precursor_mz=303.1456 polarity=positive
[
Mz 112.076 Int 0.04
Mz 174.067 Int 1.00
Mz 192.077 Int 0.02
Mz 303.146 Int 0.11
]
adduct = [M+H]+
neutral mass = 302.1379
formula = C15H18N4O3
name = 3-[1-methyl-5-(1H-pyrrol-1-yl)-1H-pyrazole-4-amido]cyclopentane-1-carboxylic acid
smiles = Cn1ncc(C(=O)NC2CCC(C(=O)O)C2)c1-n1cccc1
instrument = Bruker timsTOF Pro 2
collision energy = 20 eV
ccs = 167.6
